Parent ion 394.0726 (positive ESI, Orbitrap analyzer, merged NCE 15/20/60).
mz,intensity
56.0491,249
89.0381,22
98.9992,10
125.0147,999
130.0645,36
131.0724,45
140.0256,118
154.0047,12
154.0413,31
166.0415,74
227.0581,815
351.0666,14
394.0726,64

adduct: [M+H]+
neutral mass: 393.0647
candidate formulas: C13H20Cl2F3N3OS (-0.8 ppm), C18H17Cl2N3O3 (+1.6 ppm), C9H12F5N7O3S (+2.7 ppm), C16H13ClFN5O4 (+3.3 ppm), C11H19ClF3N5OS2 (-4.7 ppm); 89 CHNOPSFCl formulas within 5 ppm
formula: C18H17Cl2N3O3
groups: urea; carbamate; benzene ring; aryl chloride
smiles: O=C(NCc1ccc(Cl)cc1)NCC1CN(c2ccc(Cl)cc2)C(=O)O1
